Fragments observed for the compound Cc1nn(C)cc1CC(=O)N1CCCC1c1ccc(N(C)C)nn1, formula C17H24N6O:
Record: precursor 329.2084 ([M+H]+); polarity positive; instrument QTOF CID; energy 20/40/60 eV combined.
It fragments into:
mz,intensity,formula
176.119,100,C10H14N3+
329.209,83,C17H25N6O+
109.076,20,C6H9N2+
161.095,18,
193.145,17,C10H17N4+
133.076,9,C8H9N2+
132.069,7,C8H8N2+
174.104,7,C10H12N3+
131.062,7,C8H7N2+
118.053,5,C7H6N2+
164.119,5,C9H14N3+
124.087,5,C6H10N3+
70.065,5,C4H8N+
106.065,4,
160.086,4,C9H10N3+
132.081,4,
91.054,3,
93.058,2,C6H7N+
118.066,2,C8H8N+
137.072,2,C7H9N2O+
